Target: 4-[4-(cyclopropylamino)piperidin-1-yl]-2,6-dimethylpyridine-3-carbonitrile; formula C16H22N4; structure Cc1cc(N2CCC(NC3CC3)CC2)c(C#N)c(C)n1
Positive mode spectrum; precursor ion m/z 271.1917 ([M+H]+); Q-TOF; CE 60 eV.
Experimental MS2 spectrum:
198.104 : 6% C12H12N3+ / 186.103 : 12% C11H12N3+ / 185.095 : 3% C11H11N3+ / 184.088 : 7% C11H10N3+ / 172.087 : 12% C10H10N3+ / 171.080 : 11% C10H9N3+ / 170.074 : 13% C10H8N3+ / 169.077 : 3% C11H9N2+ / 160.088 : 51% C9H10N3+ / 133.077 : 10% C8H9N2+ / 131.061 : 100% C8H7N2+ / 119.061 : 4% C7H7N2+ / 104.050 : 75% C7H6N+ / 78.035 : 4% C5H4N+ / 77.039 : 41% C6H5+
